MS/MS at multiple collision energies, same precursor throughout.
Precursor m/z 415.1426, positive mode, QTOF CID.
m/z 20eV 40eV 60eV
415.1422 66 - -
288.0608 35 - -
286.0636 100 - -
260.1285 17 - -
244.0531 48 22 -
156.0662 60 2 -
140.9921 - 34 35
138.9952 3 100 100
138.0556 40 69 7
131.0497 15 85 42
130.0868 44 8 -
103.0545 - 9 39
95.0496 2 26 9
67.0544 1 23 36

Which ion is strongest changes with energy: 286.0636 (C16H13ClNO2+) at the low end, 138.9952 (C7H4ClO+) at the high end.
In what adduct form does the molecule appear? [M+H]+
Elemental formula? C22H23ClN2O4
Canonical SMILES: O=C(CC(NC(=O)c1ccccc1Cl)c1ccccc1)NC1CCC(C(=O)O)C1
